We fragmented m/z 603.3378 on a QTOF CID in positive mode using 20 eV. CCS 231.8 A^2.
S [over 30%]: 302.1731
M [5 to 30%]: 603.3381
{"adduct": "[2M+H]+", "formula": "C14H19N7O", "fragments": "302.1731 C14H20N7O+"}
